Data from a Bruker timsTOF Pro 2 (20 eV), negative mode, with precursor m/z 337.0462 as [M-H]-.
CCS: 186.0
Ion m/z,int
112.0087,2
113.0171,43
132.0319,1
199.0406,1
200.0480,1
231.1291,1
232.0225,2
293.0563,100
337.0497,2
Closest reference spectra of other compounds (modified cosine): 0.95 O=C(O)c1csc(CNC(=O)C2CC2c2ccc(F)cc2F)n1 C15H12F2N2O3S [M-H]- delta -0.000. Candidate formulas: C15H12F2N2O3S (-0.6 ppm), C15H15FN2O2S2 (-7.2 ppm), C17H19ClOS2 (-9.2 ppm), C17H10F4O3 (-9.3 ppm); 123 CHNOPSFCl formulas within 10 ppm. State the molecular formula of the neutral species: C15H12F2N2O3S. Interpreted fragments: 293.0563 C14H11F2N2OS-. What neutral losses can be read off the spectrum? CO2 (carbon dioxide) to 293.0563. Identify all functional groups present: carboxylic acid; amide; benzene ring; thiazole; aryl fluoride. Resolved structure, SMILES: O=C(O)c1csc(CNC(=O)C2CC2c2c(F)cccc2F)n1.
